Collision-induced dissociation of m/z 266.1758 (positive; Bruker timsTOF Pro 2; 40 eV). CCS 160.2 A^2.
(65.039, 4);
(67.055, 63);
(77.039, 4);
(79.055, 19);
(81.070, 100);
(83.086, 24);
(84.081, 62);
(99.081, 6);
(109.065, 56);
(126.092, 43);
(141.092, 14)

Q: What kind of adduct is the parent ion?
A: [M+H]+
Q: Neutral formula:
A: C15H23NO3
Q: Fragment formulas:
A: 141.092 C8H13O2+, 126.092 C7H12NO+, 109.065 C7H9O+, 84.081 C5H10N+, 83.086 C6H11+, 81.070 C6H9+, 79.055 C6H7+, 67.055 C5H7+
Q: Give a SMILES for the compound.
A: COC(=O)CC1(NC(=O)CC2C=CCC2)CCCC1
Q: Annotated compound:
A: methyl 2-{1-[2-(cyclopent-2-en-1-yl)acetamido]cyclopentyl}acetate
